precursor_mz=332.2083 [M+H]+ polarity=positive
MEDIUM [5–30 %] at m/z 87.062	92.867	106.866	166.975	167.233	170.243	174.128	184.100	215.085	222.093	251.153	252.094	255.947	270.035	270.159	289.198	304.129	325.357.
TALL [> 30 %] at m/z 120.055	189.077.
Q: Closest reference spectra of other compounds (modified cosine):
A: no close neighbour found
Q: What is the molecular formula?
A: C17H25N5O2
Q: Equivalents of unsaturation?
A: 8
Q: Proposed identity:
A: N-{1,3-dimethyl-1H-pyrazolo[3,4-b]pyridin-5-yl}-2-(propan-2-yl)-1,4-oxazepane-4-carboxamide
Q: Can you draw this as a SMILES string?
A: C(C)(C)C1CN(C(=O)Nc2cnc3c(c2)c(C)nn3C)CCCO1
Q: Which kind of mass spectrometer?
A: Bruker timsTOF Pro 2
Q: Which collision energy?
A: 20/40/60 eV combined
Q: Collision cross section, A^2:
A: 261.0
